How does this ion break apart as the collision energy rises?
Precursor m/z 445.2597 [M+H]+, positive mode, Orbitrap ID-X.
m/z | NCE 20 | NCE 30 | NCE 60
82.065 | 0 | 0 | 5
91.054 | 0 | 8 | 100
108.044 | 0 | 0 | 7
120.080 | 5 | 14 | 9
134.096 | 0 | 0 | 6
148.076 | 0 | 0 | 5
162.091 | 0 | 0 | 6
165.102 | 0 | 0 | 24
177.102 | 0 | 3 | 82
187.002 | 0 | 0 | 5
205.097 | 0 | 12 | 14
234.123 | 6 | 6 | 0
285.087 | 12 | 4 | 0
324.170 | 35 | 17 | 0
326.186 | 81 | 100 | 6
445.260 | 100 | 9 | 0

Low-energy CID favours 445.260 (C27H33N4O2+), whereas high-energy CID favours 91.054 (C7H7+).
- Fragment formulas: 326.186 C19H24N3O2+; 324.170 C19H22N3O2+; 205.097 C11H13N2O2+; 177.102 C10H13N2O+; 165.102 C9H13N2O+; 120.080 C8H10N+; 91.054 C7H7+
- Neutral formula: C27H32N4O2
- Propose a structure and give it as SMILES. C(c1ccccc1)N1CCc2nc(C(C)C)n(CC(=O)Nc3ccc(C)c(C)c3)c(=O)c2C1
